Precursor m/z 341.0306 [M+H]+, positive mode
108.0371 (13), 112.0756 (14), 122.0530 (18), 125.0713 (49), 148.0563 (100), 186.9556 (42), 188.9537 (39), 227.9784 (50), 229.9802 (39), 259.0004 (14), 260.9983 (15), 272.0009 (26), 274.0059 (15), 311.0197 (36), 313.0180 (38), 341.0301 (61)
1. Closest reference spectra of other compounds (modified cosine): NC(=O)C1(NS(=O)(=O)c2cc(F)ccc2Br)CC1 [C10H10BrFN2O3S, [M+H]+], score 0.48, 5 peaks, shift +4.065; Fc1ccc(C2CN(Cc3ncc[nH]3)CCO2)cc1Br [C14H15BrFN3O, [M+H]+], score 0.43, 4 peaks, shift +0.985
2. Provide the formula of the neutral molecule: C14H14BrFN2O2
3. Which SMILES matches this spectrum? C1C(c2ccc(F)c(Br)c2)OCCN1Cc1ccon1
4. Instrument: Bruker timsTOF Pro 2
5. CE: stepped 20/40/60 eV
6. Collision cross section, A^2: 171.0
